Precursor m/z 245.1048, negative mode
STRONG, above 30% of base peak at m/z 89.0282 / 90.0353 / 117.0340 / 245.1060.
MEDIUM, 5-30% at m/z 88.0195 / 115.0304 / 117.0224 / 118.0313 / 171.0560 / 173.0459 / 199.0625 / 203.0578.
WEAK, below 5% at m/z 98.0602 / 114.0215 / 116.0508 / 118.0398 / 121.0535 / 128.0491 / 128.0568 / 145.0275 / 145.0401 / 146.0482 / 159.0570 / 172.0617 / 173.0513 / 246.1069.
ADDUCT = [M-H]-
CANDIDATE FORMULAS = C12H14N4O2 (+1.6 ppm), C9H15FN4O3 (-3.0 ppm), C12H22OS2 (+3.5 ppm), C7H15ClN8 (+5.1 ppm), C11H19ClN2O2 (-5.8 ppm); 11 CHNOPSFCl formulas within 10 ppm
FORMULA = C12H14N4O2
PRECURSOR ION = C12H13N4O2-
FRAGMENTS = 203.0578 C9H7N4O2-, 199.0625 C10H7N4O-, 173.0459 C8H5N4O-
SMILES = CC1COCCN1C(=O)c1ccc2[nH]nnc2c1
NAME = 5-(3-methylmorpholine-4-carbonyl)-1H-1,2,3-benzotriazole
INSTRUMENT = Bruker timsTOF Pro 2
COLLISION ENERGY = 40 eV
CCS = 159.8
